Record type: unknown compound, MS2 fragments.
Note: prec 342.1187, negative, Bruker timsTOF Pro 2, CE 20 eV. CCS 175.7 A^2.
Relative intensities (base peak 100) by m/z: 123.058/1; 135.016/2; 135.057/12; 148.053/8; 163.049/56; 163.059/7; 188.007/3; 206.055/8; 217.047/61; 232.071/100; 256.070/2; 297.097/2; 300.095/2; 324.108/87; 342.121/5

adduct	[M-H]-
formula	C14H16F3N5O2
smiles	CCn1cc(C(=O)NC2CC(O)C2n2cccn2)c(C(F)(F)F)n1
